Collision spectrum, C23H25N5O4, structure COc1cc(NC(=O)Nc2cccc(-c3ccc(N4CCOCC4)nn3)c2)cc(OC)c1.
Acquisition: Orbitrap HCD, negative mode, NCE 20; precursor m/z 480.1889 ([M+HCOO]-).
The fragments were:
strong (>30%): 152.071 [C8H10NO2-] 255.124 [C14H15N4O-] 434.183 [C23H24N5O4-]
